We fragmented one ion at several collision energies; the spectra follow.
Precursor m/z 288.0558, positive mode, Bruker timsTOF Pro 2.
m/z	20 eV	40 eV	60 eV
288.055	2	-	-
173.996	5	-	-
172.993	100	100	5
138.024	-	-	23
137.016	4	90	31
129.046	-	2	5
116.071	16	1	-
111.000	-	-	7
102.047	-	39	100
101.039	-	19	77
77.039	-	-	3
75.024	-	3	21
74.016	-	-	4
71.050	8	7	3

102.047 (C8H6+) becomes the base peak at high energy, while 172.993 (C8H7Cl2+) holds that role at low energy.
adduct	[M+H]+
formula	C13H15Cl2NO2
smiles	CC(NC(=O)C1CCCO1)c1ccc(Cl)c(Cl)c1
